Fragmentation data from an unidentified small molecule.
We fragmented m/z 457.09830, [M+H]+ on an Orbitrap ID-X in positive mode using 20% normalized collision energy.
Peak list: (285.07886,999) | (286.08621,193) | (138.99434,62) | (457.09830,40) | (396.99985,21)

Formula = C23H21ClN2O4S
Smiles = c1(Cl)ccccc1C(=O)Nc1ccc2c(c1)CCCN2S(=O)(=O)c1ccc(OC)cc1
